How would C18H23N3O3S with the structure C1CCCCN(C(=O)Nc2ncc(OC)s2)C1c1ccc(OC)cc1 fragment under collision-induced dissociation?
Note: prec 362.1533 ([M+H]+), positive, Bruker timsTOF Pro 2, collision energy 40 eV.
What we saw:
```text
[157.007,12] C5H5N2O2S+
[141.983,3] C4H2N2O2S+
[131.028,100] C4H7N2OS+
[121.065,24] C8H9O+
[116.004,47] C3H4N2OS+
[89.006,5]
[88.010,11] C2H4N2S+
```
Collision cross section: 185.7
